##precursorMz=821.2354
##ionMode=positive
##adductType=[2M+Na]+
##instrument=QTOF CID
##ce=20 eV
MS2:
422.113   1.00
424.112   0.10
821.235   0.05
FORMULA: C18H20F3N3O2S
